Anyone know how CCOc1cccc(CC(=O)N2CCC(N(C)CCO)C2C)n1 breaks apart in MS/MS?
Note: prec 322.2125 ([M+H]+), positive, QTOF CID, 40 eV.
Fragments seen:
80.049=21 [C5H6N+]
81.033=5 [C5H5O+]
84.081=44 [C5H10N+]
93.070=5 [C7H9+]
108.045=23 [C6H6NO+]
108.081=3 [C7H10N+]
136.040=26 [C7H6NO2+]
136.076=100 [C8H10NO+]
142.123=11 [C8H16NO+]
159.149=4 [C8H19N2O+]
164.071=29 [C9H10NO2+]
